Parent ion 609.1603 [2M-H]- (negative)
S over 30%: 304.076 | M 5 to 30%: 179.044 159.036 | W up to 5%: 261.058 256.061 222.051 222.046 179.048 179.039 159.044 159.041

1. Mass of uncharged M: 305.0837
2. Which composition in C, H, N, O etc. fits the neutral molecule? C12H9F2N7O
3. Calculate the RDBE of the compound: 11
4. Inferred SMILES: c1cn(-c2c(F)cccc2F)nc1C(=O)NCc1nnn[nH]1
5. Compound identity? 1-(2,6-difluorophenyl)-N-[(1H-1,2,3,4-tetrazol-5-yl)methyl]-1H-pyrazole-3-carboxamide
6. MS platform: Bruker timsTOF Pro 2
7. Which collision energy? stepped 20/40/60 eV
8. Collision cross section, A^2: 220.9
